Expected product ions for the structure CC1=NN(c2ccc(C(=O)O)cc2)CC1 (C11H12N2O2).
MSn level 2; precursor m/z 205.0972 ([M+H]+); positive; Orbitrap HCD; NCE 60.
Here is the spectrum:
high (30-100%) | 42.0338 [C2H4N+], 58.0650 [C3H8N+], 65.0384, 91.0541, 95.0490 [C6H7O+], 117.0572 [C8H7N+], 118.0650 [C8H8N+], 159.0916 [C10H11N2+]
mid (5-30%) | 63.0228, 77.0384 [C6H5+], 90.0337 [C6H4N+], 92.0493 [C6H6N+], 94.0650 [C6H8N+], 103.0541 [C8H7+], 105.0446, 108.0443 [C6H6NO+], 118.0286 [C7H4NO+], 119.0602 [C7H7N2+], 120.0443 [C7H6NO+], 121.0283 [C7H5O2+]
